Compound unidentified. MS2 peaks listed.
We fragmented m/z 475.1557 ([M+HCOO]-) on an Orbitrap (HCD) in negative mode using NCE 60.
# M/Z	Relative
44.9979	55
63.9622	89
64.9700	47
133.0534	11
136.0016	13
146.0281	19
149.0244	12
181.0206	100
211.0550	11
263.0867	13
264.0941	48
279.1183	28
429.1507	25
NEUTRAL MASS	430.1562
PRECURSOR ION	C23H27N2O7S-
FRAGMENTS	181.0206 C8H7NO2S-, 64.9700 HO2S-, 63.9622 O2S-
FORMULA	C22H26N2O5S
RDBE	11
GROUPS	amide, methoxy, sulfonamide, benzene ring
SMILES	COc1ccc(C(=O)N2CCc3cc(S(=O)(=O)NC4CCCC4)ccc32)c(OC)c1
